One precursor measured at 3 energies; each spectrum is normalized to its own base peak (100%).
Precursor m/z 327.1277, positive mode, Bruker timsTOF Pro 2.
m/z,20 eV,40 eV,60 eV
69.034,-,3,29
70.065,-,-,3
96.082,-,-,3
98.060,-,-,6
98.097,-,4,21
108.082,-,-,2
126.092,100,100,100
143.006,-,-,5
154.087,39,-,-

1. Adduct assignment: [M+H]+
2. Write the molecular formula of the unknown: C16H20ClFN2O2
3. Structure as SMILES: CCC(C(=O)N(C)Cc1ccc(Cl)c(F)c1)N1CCCC1=O
4. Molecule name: N-[(4-chloro-3-fluorophenyl)methyl]-N-methyl-2-(2-oxopyrrolidin-1-yl)butanamide
